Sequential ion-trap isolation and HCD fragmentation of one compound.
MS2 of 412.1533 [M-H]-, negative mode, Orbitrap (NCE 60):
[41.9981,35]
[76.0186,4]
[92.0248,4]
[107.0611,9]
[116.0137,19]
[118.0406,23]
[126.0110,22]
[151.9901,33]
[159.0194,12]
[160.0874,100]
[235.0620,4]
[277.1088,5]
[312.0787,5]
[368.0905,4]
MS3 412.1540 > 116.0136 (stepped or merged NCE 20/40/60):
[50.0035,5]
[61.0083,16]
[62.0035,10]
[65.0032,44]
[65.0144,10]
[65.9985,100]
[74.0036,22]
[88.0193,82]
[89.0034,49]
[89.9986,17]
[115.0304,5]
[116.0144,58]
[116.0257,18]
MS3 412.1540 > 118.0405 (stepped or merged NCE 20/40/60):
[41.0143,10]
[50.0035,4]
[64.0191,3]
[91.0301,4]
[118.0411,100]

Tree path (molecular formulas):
C21H23ClN5O2- -(C14H21ClN4O)-> C7H2NO-
C21H23ClN5O2- -(C15H19ClN2O2)-> C6H4N3-
Formula	C21H24ClN5O2
Smiles	CC(C)CNC(=O)c1ccc(NC(=O)c2cnc3c(cnn3C(C)C)c2)cc1Cl
Name	N-{3-chloro-4-[(2-methylpropyl)carbamoyl]phenyl}-1-(propan-2-yl)-1H-pyrazolo[3,4-b]pyridine-5-carboxamide
